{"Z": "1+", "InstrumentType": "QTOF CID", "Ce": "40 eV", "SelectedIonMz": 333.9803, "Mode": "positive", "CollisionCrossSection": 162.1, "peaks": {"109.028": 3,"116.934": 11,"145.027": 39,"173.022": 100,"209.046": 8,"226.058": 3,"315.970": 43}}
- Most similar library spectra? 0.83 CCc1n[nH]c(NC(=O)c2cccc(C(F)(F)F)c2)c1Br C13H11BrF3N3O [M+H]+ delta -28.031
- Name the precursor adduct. [M+H]+
- Anyone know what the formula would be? C11H7BrF3N3O
- Parent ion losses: H2O (water) to 315.970
- Structure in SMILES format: O=C(Nc1n[nH]cc1Br)c1cccc(C(F)(F)F)c1
